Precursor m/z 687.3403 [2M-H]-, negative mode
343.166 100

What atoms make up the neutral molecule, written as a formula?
C19H24N2O4
Can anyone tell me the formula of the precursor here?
C38H47N4O8-
Instrument:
Bruker timsTOF Pro 2
Energy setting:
20 eV
Collision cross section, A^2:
250.3
